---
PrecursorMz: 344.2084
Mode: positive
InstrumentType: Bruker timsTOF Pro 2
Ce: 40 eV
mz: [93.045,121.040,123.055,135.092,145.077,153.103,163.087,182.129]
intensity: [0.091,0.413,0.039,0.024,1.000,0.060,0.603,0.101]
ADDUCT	[M+H]+
FORMULA	C18H25N5O2
SMILES	CC(C)Nc1ncccc1C(=O)N1CC(CO)C(c2cnn(C)c2)C1
